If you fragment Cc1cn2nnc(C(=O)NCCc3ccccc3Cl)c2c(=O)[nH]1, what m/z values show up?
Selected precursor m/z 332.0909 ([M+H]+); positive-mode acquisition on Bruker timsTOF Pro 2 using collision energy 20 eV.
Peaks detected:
151.0510 999
154.0423 470 C8H9ClN+
276.0905 422
332.0911 413 C15H15ClN5O2+
123.0558 280
304.0852 261
192.0775 228
286.0745 193
259.0636 181
261.0793 179
287.0587 166
Ion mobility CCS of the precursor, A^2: 171.9
